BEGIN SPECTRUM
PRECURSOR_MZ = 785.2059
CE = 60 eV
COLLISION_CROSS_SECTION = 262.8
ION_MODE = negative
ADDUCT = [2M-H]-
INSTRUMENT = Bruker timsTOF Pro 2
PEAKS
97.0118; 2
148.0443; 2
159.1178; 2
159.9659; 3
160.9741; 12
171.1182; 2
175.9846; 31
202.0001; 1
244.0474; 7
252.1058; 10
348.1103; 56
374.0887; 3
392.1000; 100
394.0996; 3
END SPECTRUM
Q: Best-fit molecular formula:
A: C19H23NO4S2
Q: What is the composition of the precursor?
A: C38H45N2O8S4-
Q: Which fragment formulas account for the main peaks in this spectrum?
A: 392.1000 C19H22NO4S2-, 348.1103 C18H22NO2S2-, 252.1058 C13H18NO2S-, 175.9846 C5H6NO2S2-, 160.9741 C5H5O2S2-
Q: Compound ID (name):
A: 3-{1-[(3-methylthiophen-2-yl)sulfonyl]piperidin-4-yl}-3-phenylpropanoic acid
Q: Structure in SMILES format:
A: Cc1ccsc1S(=O)(=O)N1CCC(C(CC(=O)O)c2ccccc2)CC1
